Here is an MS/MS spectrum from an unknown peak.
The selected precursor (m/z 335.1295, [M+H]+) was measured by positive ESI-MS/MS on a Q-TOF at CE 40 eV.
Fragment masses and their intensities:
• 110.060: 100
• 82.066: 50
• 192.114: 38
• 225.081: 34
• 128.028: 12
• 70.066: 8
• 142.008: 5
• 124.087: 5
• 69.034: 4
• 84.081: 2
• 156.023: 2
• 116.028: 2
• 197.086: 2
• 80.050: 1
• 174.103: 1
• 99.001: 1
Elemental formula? C14H18N6O2S
Can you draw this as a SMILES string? Cc1nnc(NC(=O)CN2CCCC2c2noc(C3CC3)n2)s1
